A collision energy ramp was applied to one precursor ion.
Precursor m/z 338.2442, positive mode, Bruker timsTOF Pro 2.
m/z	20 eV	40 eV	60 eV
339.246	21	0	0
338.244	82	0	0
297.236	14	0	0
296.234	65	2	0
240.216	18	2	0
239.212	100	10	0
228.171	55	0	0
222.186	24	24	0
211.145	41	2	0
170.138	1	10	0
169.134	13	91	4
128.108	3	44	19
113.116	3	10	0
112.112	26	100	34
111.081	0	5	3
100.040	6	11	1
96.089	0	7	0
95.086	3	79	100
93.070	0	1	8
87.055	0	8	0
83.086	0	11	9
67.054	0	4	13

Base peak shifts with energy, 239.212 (C14H27N2O+) first, then 95.086 (C7H11+) at the top of the ramp.
ADDUCT: [M+H]+
FRAGMENTS: 296.234 C16H30N3O2+, 239.212 C14H27N2O+, 228.171 C11H22N3O2+, 222.186 C14H24NO+, 211.145 C11H19N2O2+, 169.134 C9H17N2O+, 128.108 C7H14NO+, 112.112 C7H14N+
FORMULA: C18H31N3O3
SMILES: CC(=O)NCC(=O)NCC1CCC(NC(=O)CC2CCCC2)CC1
NAME: 2-acetamido-N-{[(1r,4r)-4-(2-cyclopentylacetamido)cyclohexyl]methyl}acetamide
